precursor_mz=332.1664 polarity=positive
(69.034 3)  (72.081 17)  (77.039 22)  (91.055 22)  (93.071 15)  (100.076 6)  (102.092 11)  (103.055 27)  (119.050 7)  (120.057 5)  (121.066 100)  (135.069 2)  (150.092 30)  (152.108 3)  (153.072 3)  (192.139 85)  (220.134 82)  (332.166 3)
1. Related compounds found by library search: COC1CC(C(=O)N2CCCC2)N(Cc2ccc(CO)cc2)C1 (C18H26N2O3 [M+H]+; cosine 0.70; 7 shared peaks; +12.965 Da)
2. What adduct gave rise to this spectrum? [M+H]+
3. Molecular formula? C19H22FNO3
4. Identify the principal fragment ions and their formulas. 153.072 C9H10FO+; 152.108 C9H14NO+; 120.057 C8H8O+; 102.092 C5H12NO+; 100.076 C5H10NO+; 77.039 C6H5+; 72.081 C4H10N+; 69.034 C4H5O+
5. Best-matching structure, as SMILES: CN(CCc1ccccc1O)C(=O)C(C)(C)Oc1ccc(F)cc1
6. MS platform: Bruker timsTOF Pro 2
7. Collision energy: 20/40/60 eV combined
8. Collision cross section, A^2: 174.2
